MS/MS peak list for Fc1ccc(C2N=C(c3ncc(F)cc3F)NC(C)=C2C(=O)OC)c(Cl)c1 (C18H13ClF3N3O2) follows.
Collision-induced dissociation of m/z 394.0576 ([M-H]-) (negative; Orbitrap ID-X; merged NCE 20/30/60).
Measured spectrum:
MZ           Abundance
-------------------------
128.9907     67
137.0155     15
264.0579     100
326.0538     19
362.0293     25
394.0558     46
